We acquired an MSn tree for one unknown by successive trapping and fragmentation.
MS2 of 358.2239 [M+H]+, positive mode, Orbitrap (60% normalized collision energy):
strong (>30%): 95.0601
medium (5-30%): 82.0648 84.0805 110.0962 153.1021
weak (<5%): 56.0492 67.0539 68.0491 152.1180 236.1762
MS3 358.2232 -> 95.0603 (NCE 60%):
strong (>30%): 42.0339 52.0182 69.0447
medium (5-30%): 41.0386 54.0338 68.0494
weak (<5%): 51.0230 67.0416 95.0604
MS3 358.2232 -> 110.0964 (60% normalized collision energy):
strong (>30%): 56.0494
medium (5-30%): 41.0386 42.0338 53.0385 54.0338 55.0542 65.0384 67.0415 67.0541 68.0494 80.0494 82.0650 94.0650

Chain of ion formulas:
C19H28N5O2+ -(C14H21N3O2)-> C5H7N2+
C19H28N5O2+ -(C12H16N4O2)-> C7H12N+
1. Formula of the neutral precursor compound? C19H27N5O2
2. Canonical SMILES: CC(C(=O)N1CCC(COc2ccc(C(C)(C)C)nn2)C1)n1cccn1
